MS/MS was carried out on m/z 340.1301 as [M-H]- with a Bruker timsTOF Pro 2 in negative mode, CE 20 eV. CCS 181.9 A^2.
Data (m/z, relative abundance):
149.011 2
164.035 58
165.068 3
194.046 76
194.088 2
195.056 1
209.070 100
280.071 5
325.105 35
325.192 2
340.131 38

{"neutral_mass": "341.1376", "precursor_ion": "C18H18N3O4-", "fragments": "325.105 C17H15N3O4-; 280.071 C15H10N3O3-; 209.070 C13H9N2O-; 194.046 C9H8NO4-; 164.035 C8H6NO3-", "neutral_losses": "CH3 (a methyl radical) to 325.105", "formula": "C18H19N3O4", "rdbe": "11", "groups": "amide, methoxy, benzene ring, pyridine, imidazole", "smiles": "COCC(=O)Nc1ccc(OC)c(OCc2cn3ccccc3n2)c1"}
